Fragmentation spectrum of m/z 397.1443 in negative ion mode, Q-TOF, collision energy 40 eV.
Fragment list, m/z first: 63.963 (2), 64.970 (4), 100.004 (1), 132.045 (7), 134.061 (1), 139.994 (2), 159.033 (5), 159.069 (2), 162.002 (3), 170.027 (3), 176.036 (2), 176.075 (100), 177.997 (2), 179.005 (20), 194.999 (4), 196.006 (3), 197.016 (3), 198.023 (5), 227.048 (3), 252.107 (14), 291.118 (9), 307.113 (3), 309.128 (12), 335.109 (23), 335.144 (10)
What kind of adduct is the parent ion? [M-H]-
Composition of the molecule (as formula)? C18H26N2O6S
Canonical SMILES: CC(O)C(NC(=O)c1cccc(S(=O)(=O)N(C)C2CCCCC2)c1)C(=O)O
Compound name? 2-({3-[cyclohexyl(methyl)sulfamoyl]phenyl}formamido)-3-hydroxybutanoic acid
